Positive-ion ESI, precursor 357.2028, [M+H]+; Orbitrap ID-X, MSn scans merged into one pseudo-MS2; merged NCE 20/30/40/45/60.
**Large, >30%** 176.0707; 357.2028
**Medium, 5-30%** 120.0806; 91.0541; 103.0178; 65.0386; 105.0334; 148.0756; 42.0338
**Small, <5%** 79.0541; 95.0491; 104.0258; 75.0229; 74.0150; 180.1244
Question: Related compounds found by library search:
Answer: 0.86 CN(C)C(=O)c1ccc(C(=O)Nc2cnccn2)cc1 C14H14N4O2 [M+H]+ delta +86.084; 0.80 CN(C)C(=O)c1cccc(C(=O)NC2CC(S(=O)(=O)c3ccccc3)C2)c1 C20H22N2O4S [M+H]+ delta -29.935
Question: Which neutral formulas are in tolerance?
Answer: C15H28ClF3N4 (+0.2 ppm), C14H29FN2O7 (-1.0 ppm), C18H24N6O2 (-1.5 ppm), C13H27F3N6S (-4.1 ppm), C19H33O2PS (+4.6 ppm); 26 CHNOPSFCl formulas within 5 ppm
Question: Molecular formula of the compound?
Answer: C18H24N6O2
Question: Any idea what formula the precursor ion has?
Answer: C18H25N6O2+
Question: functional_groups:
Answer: amide; benzene ring; piperidine
Question: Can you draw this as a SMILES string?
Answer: CN(C)C(=O)c1ccc(C(=O)N2CCC(c3nc(N)n(C)n3)CC2)cc1
